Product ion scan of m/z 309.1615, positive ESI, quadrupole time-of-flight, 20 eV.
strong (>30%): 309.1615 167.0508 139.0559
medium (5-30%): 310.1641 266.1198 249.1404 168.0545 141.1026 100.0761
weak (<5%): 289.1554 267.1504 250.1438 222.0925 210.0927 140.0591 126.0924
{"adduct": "[M+H]+", "neutral_mass": "308.1536", "formula": "C16H21FN2O3", "fragments": "249.1404 C14H18FN2O+, 167.0508 C9H8FO2+, 141.1026 C7H13N2O+, 139.0559 C8H8FO+, 100.0761 C5H10NO+", "smiles": "O=C(C)N1CCCN(C(C(=O)OC)c2ccc(F)cc2)CC1"}
